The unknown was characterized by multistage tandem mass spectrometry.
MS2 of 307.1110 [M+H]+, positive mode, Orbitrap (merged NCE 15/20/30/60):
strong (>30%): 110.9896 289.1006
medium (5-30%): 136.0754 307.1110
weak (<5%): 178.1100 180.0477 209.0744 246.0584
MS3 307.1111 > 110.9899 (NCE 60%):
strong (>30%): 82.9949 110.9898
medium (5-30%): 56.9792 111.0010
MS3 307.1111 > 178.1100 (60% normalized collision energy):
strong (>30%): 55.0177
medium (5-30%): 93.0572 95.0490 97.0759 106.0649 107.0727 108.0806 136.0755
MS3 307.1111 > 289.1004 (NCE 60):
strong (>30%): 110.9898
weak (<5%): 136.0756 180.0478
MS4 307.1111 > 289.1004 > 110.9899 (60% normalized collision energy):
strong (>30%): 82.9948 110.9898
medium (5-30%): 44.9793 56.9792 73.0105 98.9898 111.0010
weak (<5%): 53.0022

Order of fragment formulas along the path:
C15H19N2O3S+ -(C10H16N2O2)-> C5H3OS+
C15H19N2O3S+ -(C5H5O2S)-> C10H14N2O+
C15H19N2O3S+ -(H2O)-> C15H17N2O2S+ -(C10H14N2O)-> C5H3OS+
Q: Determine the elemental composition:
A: C15H18N2O3S
Q: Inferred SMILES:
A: O=C(c1cccs1)N1CCN(CC(O)c2ccco2)CC1
